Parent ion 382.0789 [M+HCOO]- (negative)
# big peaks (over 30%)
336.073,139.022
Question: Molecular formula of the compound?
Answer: C16H19NO3S2
Question: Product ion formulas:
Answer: 336.073 C16H18NO3S2-; 139.022 C7H7OS-
Question: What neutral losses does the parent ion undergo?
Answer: CH2O2 (formic acid from the adduct) to 336.073
Question: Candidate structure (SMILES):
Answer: c1(CS(=O)(=O)NCCc2ccc(C(C)=O)s2)cccc(C)c1
Question: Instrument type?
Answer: Orbitrap ID-X
Question: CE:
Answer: NCE 15%
